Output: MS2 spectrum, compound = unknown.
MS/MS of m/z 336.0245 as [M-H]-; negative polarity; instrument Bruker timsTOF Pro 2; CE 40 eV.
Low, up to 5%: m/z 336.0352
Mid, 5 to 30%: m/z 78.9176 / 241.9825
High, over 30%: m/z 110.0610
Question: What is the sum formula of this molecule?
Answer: C15H16BrNO3
Question: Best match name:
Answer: 3-(4-bromophenyl)-3-[(cyclopent-3-en-1-yl)formamido]propanoic acid
Question: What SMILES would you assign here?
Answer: O=C(O)CC(NC(=O)C1CC=CC1)c1ccc(Br)cc1
